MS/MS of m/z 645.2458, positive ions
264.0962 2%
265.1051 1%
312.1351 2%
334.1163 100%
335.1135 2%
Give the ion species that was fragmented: [2M+Na]+. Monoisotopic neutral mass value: 311.1270. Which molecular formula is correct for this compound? C17H17N3O3. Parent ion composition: C34H34N6NaO6+. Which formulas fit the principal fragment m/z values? 334.1163 C17H17N3NaO3+. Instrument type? Bruker timsTOF Pro 2. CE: stepped 20/40/60 eV.
